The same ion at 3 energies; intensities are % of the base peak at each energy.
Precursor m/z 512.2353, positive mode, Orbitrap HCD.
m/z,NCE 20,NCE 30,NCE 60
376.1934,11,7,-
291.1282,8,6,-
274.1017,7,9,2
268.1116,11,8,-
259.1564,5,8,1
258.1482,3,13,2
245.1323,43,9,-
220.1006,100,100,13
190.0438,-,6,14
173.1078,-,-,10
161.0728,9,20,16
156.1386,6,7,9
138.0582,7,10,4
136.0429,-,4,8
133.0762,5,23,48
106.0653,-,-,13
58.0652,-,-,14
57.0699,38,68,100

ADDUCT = [M+H]+
FRAGMENTS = 268.1116 C12H18N3O2S+; 58.0652 C3H8N+; 57.0699 C4H9+
FORMULA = C23H37N5O4S2
SMILES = CCNCCS(=O)(=O)NCC1(c2ccccc2)SC(NC(=O)C(C)(C)C)=NN1C(=O)C(C)(C)C
NAME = Litronesib
